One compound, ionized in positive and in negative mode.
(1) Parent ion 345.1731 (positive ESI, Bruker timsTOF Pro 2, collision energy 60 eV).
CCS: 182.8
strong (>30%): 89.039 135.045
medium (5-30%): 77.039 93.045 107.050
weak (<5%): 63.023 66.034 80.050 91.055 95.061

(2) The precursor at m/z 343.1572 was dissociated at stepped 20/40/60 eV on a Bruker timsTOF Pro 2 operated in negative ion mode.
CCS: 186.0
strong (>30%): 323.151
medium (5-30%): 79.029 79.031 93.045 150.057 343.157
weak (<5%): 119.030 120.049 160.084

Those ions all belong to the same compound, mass 344.1658 from 345.1731 as [M+H]+, 344.1645 from 343.1572 as [M-H]-.
Q: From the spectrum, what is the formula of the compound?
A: C18H21FN4O2
Q: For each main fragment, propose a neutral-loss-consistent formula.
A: from the [M-H]- precursor, 323.151 C18H19N4O2-, 150.057 C8H8NO2-, 93.045 C5H5N2-, 79.029 C4H3N2-
Q: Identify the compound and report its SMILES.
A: c1ncncc1CN1CC(F)CC1CNC(=O)c1cccc(CO)c1
